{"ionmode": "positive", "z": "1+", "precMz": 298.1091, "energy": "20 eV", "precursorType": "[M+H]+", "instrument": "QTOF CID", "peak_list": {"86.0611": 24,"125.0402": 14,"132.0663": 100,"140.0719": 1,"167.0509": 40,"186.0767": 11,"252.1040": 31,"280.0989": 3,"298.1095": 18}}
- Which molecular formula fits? C14H16FNO5
- SMILES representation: O=C(O)C1COCCN1C(=O)CCOc1ccccc1F
- Compound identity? 4-[3-(2-fluorophenoxy)propanoyl]morpholine-3-carboxylic acid
